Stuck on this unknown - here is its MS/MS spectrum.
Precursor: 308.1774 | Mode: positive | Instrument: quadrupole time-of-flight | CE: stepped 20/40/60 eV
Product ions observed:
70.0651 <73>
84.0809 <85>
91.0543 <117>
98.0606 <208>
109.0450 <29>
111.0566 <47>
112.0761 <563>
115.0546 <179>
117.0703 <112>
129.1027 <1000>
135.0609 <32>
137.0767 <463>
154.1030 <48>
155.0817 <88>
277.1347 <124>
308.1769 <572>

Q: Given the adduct [M+H]+, what is the neutral mass? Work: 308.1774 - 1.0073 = 307.1701 Da.
15 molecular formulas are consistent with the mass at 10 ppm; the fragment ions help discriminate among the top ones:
C16H22FN3O2 +1.7 ppm, 100%
C19H21N3O +5.4 ppm, 78%
C16H25N3OS -5.6 ppm, 74%
C9H19F2N9O +6.7 ppm, 86%
On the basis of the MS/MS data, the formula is C16H22FN3O2 (+1.7 ppm; 7 rings and double bonds).
Fragments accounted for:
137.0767 C9H10F+, loss of C7H13N3O2
129.1027 C6H13N2O+, loss of C10H10FNO
115.0546 C9H7+, loss of C7H16FN3O2
112.0761 C6H10NO+, loss of C10H13FN2O
98.0606 C5H8NO+, loss of C11H15FN2O
Confirmed: Cc1cc(F)ccc1CCNC(=O)NC1CCC(=O)N(C)C1 (C16H22FN3O2).
